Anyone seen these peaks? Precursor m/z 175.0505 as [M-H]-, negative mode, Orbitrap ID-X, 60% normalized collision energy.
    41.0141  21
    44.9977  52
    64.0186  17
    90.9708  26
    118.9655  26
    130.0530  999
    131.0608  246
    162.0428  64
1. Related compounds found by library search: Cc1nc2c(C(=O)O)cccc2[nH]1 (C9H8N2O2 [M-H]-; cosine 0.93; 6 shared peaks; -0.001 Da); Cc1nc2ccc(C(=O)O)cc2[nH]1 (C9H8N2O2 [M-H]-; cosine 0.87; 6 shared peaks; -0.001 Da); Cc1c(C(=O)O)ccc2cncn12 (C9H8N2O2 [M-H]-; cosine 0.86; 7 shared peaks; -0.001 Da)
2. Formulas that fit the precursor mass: C4H9ClN6 (+0.3 ppm), C9H8N2O2 (-4.5 ppm)
3. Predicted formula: C9H8N2O2
4. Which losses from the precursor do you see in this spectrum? CO2 (carbon dioxide) to 131.0608
5. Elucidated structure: O=C(O)Cc1ccc2nc[nH]c2c1
